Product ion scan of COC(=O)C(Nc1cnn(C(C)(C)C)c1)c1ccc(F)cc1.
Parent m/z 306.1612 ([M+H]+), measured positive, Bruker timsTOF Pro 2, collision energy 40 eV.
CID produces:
ions <- data.frame(mz = c(139.0560, 190.0786, 83.0482, 109.0454, 167.0513, 163.0676, 136.0565, 139.1114),
  intensity = c(100, 35, 25, 11, 10, 9, 6, 5),
  label = c("C8H8FO+", "C10H9FN3+", NA, "C7H6F+", "C9H8FO2+", NA, "C8H7FN+", NA))
